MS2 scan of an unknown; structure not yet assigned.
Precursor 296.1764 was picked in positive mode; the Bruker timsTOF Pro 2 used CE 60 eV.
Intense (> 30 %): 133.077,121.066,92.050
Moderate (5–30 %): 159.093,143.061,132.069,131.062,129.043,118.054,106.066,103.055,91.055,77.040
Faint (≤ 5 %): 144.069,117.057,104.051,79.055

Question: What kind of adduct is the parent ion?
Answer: [M+H]+
Question: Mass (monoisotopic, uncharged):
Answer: 295.1685
Question: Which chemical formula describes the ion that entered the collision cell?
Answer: C18H22N3O+
Question: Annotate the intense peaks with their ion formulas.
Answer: 159.093 C10H11N2+, 133.077 C8H9N2+, 121.066 C8H9O+
Question: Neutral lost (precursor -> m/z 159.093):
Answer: C8H11NO
Question: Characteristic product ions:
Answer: 91.055 = benzyl/tropylium; 77.040 = phenyl
Question: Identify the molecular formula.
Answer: C18H21N3O
Question: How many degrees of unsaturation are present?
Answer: 10
Question: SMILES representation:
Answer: N(Cc1cccc(CO)c1)C(C)c1nc2ccccc2n1C
